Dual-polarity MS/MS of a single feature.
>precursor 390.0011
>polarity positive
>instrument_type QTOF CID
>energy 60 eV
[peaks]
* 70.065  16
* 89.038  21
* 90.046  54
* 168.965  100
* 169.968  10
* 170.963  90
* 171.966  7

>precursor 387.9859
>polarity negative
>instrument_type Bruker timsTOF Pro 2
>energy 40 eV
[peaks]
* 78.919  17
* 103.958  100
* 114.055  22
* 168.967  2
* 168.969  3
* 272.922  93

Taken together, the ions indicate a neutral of 388.9938 from 390.0011 as [M+H]+, 388.9932 from 387.9859 as [M-H]-.
What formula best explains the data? C14H16BrNO5S
Top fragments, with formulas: from the [M+H]+ precursor, 168.965 C7H6Br+; 90.046 C7H6+; 89.038 C7H5+; 70.065 C4H8N+
Molecular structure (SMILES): C1CCC(C(=O)O)N1C(=O)CS(=O)(=O)Cc1ccc(Br)cc1
